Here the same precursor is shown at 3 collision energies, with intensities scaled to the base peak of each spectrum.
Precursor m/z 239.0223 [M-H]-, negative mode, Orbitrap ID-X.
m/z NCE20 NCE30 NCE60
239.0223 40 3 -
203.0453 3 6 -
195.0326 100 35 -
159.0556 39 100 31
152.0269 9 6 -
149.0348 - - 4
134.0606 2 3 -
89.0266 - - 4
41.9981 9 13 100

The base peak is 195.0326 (C9H8ClN2O-) when the collision energy is low and 41.9981 (CNO-) when it is high.
Formula: C10H9ClN2O3
Smiles: O=C(O)c1ccc(Cl)c(N2CCNC2=O)c1
